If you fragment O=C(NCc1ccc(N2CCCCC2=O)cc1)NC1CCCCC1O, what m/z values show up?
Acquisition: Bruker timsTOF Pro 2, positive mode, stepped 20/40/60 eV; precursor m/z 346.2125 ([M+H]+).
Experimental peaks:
188.108	100	C12H14NO+
116.108	26	C6H14NO+
98.097	17	C6H12N+
107.049	16	C7H7O+
82.065	12	C5H8N+
231.113	10	C13H15N2O2+
81.070	7	C6H9+
205.134	6	C12H17N2O+
CCS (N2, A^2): 178.6
